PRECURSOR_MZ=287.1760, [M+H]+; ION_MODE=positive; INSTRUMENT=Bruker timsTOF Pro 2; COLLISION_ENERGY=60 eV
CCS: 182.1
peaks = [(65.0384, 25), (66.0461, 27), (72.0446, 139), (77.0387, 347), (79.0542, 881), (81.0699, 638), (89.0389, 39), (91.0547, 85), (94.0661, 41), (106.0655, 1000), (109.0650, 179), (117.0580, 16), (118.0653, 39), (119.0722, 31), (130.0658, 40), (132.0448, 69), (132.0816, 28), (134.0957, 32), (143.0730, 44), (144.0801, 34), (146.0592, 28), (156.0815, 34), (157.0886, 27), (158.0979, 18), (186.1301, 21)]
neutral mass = 286.1681
precursor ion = C17H23N2O2+
fragments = 109.0650 C7H9O+, 106.0655 C7H8N+, 81.0699 C6H9+, 79.0542 C6H7+, 77.0387 C6H5+
diagnostic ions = 91.0547 = benzyl/tropylium; 77.0387 = phenyl
formula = C17H22N2O2
rdbe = 8
groups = amide; benzene ring
smiles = O=C(Nc1ccc(CC(=O)N(C)C)cc1)C1C2CCCC21
name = N-{4-[(dimethylcarbamoyl)methyl]phenyl}bicyclo[3.1.0]hexane-6-carboxamide
